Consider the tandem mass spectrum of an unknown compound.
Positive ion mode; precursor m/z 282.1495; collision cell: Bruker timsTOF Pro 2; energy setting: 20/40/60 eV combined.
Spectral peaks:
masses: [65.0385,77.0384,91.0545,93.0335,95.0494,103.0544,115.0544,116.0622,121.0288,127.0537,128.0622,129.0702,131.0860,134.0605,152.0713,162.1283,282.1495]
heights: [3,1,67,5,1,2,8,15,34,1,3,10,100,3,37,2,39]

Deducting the [M+H]+ adduct from the precursor gives 282.1495 - 1.0073 = 281.1422 Da.
Got 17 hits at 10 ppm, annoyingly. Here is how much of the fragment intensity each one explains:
C11H19N7S -0.1 ppm, 85%
C15H20FNO3 -1.8 ppm, 100%
C18H19NO2 +2.3 ppm, 100%
C11H16FN7O +7.8 ppm, 76%
C15H23NO2S -9.7 ppm, 100%
Fragment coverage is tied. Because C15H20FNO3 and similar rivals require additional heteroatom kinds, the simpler C18H19NO2 is chosen (+2.3 ppm; RDBE 10).
Product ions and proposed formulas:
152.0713 C8H10NO2+, loss of C10H10
134.0605 C8H8NO+, loss of C10H12O
131.0860 C10H11+, loss of C8H9NO2
129.0702 C10H9+, loss of C8H11NO2
121.0288 C7H5O2+, loss of C11H15N
116.0622 C9H8+, loss of C9H12NO2
115.0544 C9H7+, loss of C9H13NO2
93.0335 C6H5O+, loss of C12H15NO
91.0545 C7H7+, loss of C11H13NO2; benzyl/tropylium
Candidate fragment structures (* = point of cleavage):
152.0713 *N(C)C(=O)c1ccccc1O
134.0605 *c1ccccc1C(=O)N(*)C
131.0860 *C1CCc2ccccc2C1
129.0702 *C1CCc2ccccc2C1
Confirmed: CN(C(=O)c1ccccc1O)C1CCc2ccccc2C1 (C18H19NO2).
